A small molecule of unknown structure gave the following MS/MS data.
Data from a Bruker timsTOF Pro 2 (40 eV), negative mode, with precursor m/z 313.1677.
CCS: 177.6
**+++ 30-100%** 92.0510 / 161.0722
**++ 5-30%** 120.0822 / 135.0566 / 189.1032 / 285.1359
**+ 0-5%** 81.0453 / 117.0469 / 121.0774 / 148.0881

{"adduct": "[M-H]-", "formula": "C17H22N4O2", "smiles": "Cc1cnn(C2C(O)CC2NC(=O)c2cc[nH]c2C2CCC2)c1", "name": "rac-2-cyclobutyl-N-[(1R,2S,3S)-3-hydroxy-2-(4-methyl-1H-pyrazol-1-yl)cyclobutyl]-1H-pyrrole-3-carboxamide"}
